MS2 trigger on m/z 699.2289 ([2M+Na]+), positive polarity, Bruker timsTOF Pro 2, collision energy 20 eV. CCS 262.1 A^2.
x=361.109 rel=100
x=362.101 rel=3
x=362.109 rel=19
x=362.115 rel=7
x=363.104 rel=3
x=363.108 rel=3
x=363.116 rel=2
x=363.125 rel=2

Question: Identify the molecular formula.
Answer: C18H18N4OS
